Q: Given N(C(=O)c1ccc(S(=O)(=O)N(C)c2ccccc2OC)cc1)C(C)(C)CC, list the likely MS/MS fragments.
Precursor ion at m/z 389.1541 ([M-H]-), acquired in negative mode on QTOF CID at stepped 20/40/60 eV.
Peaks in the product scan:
76.0319 168 C6H4-
139.9938 356 C6H4O2S-
189.1159 658 C12H15NO-
204.1392 22
268.1025 68 C13H18NO3S-
276.0701 79 C14H14NO3S-
389.1544 999 C20H25N2O4S-
Collision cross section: 191.7
